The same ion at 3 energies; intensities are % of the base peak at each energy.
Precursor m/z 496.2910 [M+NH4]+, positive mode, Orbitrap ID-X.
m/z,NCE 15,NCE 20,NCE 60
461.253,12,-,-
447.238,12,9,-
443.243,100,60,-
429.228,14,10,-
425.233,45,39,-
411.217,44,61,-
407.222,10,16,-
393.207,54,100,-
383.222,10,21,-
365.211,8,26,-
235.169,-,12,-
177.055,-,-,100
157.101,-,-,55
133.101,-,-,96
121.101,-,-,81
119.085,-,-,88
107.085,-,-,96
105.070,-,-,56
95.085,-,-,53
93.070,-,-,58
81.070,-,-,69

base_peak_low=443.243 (C26H35O6+); base_peak_high=177.055 (C10H9O3+)
FRAGMENTS: 461.253 C26H37O7+; 447.238 C25H35O7+; 443.243 C26H35O6+; 429.228 C25H33O6+; 425.233 C26H33O5+; 411.217 C25H31O5+; 407.222 C26H31O4+; 393.207 C25H29O4+
FORMULA: C26H38O8
CLASS: Eicosanoids
SMILES: C=C1CC2C(C)(CCC(=O)O)C(C(C)(C)O)CCC2(C)C2(C(=O)OC)C(=O)C(C)(O)C(=O)C12C
